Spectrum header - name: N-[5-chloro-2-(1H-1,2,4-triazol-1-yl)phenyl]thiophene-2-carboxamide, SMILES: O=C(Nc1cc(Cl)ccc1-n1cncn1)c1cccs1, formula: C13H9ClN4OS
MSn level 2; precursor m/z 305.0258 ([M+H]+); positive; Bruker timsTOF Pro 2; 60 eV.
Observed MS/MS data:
82.9955: 153; 110.9905: 999;
123.9949: 59
Collision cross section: 167.2
